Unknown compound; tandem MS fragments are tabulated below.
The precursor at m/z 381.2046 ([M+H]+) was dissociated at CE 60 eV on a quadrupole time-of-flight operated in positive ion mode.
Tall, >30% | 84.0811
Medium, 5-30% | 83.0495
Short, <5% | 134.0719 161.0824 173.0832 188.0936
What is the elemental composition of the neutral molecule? C20H24N6O2
Give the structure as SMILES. Cc1cc(C)n2ncc(-c3noc(C4CCCCN4C(=O)C4CC4C)n3)c2n1
